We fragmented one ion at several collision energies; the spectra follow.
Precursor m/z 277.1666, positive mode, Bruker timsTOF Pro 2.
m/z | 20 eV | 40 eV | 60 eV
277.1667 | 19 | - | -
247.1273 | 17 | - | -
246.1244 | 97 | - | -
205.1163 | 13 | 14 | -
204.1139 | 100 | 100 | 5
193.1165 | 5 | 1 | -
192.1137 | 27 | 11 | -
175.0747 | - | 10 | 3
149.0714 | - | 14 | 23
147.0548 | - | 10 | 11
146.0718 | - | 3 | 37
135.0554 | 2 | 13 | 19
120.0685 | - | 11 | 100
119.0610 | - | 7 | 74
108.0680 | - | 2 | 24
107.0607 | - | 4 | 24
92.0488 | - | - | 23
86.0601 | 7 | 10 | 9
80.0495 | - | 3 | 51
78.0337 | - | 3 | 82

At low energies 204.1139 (C11H14N3O+) dominates the spectrum; 120.0685 (C7H8N2+) does so at high energies.
adduct	[M+H]+
formula	C14H20N4O2
smiles	C=CCNC(=O)c1ccc(N(C)CCC(=O)NC)nc1
name	6-{methyl[2-(methylcarbamoyl)ethyl]amino}-N-(prop-2-en-1-yl)pyridine-3-carboxamide
